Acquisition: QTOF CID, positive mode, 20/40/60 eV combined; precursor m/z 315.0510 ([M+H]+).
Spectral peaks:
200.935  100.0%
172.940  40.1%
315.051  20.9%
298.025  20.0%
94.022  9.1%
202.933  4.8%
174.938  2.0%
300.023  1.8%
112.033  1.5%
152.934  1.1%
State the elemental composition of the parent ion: C13H17BrFN2O+
Formula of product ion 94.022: C6H3F+
Which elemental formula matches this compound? C13H16BrFN2O
Hydrogen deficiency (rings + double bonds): 6
What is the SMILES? NCC1CCN(C(=O)c2cc(F)ccc2Br)CC1
